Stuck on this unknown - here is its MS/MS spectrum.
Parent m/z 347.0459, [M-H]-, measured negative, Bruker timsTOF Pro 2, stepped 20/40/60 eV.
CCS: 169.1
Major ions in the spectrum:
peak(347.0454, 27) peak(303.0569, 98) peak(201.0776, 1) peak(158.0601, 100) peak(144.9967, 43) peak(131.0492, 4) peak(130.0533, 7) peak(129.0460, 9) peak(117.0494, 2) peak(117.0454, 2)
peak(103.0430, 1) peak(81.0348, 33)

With [M-H]- as the ion type, we get M = 347.0459 + 1.0073 = 348.0532.
Taking C14H12N4O5S from the 133 candidates at 10 ppm (+1.0 ppm error, RDBE 11).
Consistent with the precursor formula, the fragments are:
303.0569 C13H11N4O3S-, loss of carbon dioxide (CO2)
144.9967 C5H5O3S-, loss of C9H6N4O2
129.0460 C8H5N2-, loss of C6H6N2O5S
81.0348 C5H5O-, loss of C9H6N4O4S
Suggested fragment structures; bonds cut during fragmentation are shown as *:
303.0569 *c1cc(S(=O)(=O)Nc2ccc(-c3nnc[nH]3)cc2)c(C)o1
144.9967 *c1cc(S(*)(=O)=O)c(C)o1
81.0348 *c1cc(*)c(C)o1
Compound: Cc1oc(C(=O)O)cc1S(=O)(=O)Nc1ccc(-c2nnc[nH]2)cc1; Formula: C14H12N4O5S
